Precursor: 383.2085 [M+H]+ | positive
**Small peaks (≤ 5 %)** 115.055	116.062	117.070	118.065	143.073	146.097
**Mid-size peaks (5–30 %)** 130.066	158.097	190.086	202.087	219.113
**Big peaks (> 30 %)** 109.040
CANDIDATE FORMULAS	C21H26N4O3 (+1.9 ppm), C20H31ClN2O3 (-2.9 ppm), C17H30F3N2O2P (+4.0 ppm); 62 CHNOPSFCl formulas within 10 ppm
FORMULA	C21H26N4O3
FRAGMENTS	202.087 C12H12NO2+; 190.086 C11H12NO2+; 158.097 C11H12N+; 130.066 C9H8N+; 109.040 C5H5N2O+
SMILES	CC(C)(C)n1nc(C(=O)N2CCc3c(cccc3N3CCOC3=O)C2)cc1C
INSTRUMENT	Bruker timsTOF Pro 2
COLLISION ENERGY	60 eV
CCS	196.6
